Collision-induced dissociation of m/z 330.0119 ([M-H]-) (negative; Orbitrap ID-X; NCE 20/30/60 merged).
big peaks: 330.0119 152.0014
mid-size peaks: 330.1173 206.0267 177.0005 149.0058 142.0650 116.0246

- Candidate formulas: C12H5N5O7 (+0.8 ppm), C20H7ClFNO (-2.5 ppm), C6H14F4N3O2PS2 (-2.8 ppm), C15H10ClN3O2S (+2.9 ppm), C7H15Cl2N7S2 (-4.7 ppm); 51 CHNOPSFCl formulas within 5 ppm
- What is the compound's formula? C15H10ClN3O2S
- Determine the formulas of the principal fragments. 152.0014 C6H3ClN3-; 149.0058 C8H5OS-; 116.0246 C6H2N3-
- Structure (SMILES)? O=C(CSc1nc(=O)n2cc(Cl)ccc2n1)c1ccccc1
